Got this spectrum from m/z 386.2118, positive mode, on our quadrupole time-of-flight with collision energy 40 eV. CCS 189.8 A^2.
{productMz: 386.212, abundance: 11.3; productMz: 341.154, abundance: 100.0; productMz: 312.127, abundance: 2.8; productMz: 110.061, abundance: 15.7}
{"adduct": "[M+H]+", "neutral_mass": "385.2035", "formula": "C18H31N3O4S", "smiles": "CN(C)CCN1CC(C(=O)N2CCS(=O)(=O)C3(CCCCC3)C2)CC1=O", "name": "4-{1-[2-(dimethylamino)ethyl]-5-oxopyrrolidine-3-carbonyl}-1lambda6-thia-4-azaspiro[5.5]undecane-1,1-dione"}
